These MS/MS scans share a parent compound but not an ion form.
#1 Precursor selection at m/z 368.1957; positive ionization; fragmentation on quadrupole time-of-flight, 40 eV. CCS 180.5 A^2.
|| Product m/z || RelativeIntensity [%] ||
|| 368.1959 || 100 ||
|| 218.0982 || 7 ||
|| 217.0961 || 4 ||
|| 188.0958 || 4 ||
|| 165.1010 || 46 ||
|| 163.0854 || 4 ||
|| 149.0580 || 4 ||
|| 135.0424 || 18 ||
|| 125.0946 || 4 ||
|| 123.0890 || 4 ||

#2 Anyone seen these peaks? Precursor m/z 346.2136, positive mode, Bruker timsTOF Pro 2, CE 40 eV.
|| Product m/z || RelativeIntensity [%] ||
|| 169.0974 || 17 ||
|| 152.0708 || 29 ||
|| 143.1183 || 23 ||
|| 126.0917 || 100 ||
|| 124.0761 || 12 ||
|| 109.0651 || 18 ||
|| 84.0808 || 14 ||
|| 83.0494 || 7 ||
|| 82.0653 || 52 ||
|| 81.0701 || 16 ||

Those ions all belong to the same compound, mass 345.2065 from 368.1957 as [M+Na]+, 345.2063 from 346.2136 as [M+H]+.
1. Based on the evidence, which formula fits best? C19H27N3O3
2. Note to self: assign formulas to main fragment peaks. from the [M+H]+ precursor, 152.0708 C8H10NO2+, 143.1183 C7H15N2O+, 126.0917 C7H12NO+, 109.0651 C7H9O+, 82.0653 C5H8N+
3. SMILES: NC(=O)CC1CCN(C(=O)NC2CCCC2Oc2ccccc2)CC1
